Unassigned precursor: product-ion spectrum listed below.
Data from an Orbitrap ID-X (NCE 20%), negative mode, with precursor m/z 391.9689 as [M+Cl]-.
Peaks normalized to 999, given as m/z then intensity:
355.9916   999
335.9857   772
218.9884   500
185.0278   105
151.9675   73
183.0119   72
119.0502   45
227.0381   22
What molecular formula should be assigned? C12H14Cl2FNO4S. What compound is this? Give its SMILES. c1cc(S(C)(=O)=O)ccc1C(O)C(CF)NC(=O)C(Cl)Cl. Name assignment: Florfenicol.
